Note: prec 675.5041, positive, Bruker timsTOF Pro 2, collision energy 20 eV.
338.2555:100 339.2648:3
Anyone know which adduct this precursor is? [2M+H]+
Exact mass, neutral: 337.2478
What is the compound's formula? C17H31N5O2
